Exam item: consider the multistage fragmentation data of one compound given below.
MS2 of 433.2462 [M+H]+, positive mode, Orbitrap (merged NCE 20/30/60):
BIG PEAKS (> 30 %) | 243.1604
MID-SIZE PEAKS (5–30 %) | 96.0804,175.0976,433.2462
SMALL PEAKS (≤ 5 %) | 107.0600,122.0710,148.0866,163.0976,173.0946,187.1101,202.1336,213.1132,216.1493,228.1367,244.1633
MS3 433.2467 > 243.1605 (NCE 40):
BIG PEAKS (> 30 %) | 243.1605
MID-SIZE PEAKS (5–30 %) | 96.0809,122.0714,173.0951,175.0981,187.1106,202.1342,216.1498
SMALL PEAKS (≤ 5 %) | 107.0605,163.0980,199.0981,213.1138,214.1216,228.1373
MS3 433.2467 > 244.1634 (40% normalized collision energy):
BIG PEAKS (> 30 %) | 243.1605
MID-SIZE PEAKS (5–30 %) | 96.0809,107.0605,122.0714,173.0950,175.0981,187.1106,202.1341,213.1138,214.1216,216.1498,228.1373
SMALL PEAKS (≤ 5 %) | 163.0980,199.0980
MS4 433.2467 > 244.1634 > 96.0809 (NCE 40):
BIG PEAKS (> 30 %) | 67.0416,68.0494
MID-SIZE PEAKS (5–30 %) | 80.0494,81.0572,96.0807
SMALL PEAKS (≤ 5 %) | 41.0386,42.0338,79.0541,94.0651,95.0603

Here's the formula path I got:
C23H29N8O+ -(C9H10N4O)-> C14H19N4+
{"formula": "C23H28N8O", "smiles": "Cc1cc(N2CCC(COc3cc(-n4nc(C)cc4C)ncn3)CC2)n2nc(C)cc2n1"}
